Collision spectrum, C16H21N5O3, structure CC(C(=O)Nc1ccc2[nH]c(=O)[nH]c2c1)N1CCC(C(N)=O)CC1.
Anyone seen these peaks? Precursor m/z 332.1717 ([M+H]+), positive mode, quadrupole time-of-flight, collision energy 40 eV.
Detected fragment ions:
{"mz": 110.097, "i": 14}
{"mz": 112.076, "i": 5}
{"mz": 138.092, "i": 44}
{"mz": 155.118, "i": 100}
{"mz": 176.082, "i": 2}
